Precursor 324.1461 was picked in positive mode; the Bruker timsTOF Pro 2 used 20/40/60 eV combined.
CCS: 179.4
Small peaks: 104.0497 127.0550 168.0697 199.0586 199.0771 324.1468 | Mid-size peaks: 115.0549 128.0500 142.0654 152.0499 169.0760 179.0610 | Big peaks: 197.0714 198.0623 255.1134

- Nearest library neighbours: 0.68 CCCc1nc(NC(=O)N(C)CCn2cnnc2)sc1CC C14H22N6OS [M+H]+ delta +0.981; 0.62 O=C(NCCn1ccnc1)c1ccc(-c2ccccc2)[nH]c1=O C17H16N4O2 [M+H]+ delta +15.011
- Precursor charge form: [M+H]+
- Based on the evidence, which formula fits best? C17H17N5O2
- Proposed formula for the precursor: C17H18N5O2+
- Give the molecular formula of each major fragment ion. 255.1134 C15H15N2O2+; 197.0714 C12H9N2O+; 179.0610 C12H7N2+; 169.0760 C11H9N2+; 152.0499 C11H6N+
- Number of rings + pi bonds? 12
- Deduced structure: CC(Cn1cncn1)NC(=O)c1ccc(-c2ccccc2)[nH]c1=O
- What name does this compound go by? 2-oxo-6-phenyl-N-[1-(1H-1,2,4-triazol-1-yl)propan-2-yl]-1,2-dihydropyridine-3-carboxamide
